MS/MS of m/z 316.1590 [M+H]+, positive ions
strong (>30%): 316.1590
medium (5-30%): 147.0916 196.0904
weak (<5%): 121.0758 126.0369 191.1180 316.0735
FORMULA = C16H21N5S
PRECURSOR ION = C16H22N5S+
FRAGMENTS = 196.0904 C9H14N3S+; 147.0916 C9H11N2+
RDBE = 9
SMILES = c1(SC)nc(C)c(C)c(N2CCN(c3ccccn3)CC2)n1
INSTRUMENT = Orbitrap ID-X
COLLISION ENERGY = NCE 20
